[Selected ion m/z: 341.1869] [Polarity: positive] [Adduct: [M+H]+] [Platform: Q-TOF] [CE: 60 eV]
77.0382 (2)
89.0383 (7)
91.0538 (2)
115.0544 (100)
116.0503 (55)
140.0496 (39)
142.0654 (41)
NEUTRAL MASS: 340.1787
FORMULA: C20H24N2O3
PRECURSOR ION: C20H25N2O3+
SMILES: CC1CN(C(=O)C2(c3ccc(C#N)cc3)CC2)CC2(CCOCC2)O1
